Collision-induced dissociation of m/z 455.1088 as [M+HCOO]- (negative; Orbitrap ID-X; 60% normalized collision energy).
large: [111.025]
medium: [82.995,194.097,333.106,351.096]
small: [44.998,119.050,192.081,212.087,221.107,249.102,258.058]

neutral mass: 410.1100
precursor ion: C23H20FN2O5S-
formula: C22H19FN2O3S
groups: amide, benzene ring, thiophene, aryl fluoride
smiles: O=C(COc1ccccc1F)Nc1ccc2c(c1)CN(C(=O)c1cccs1)CC2
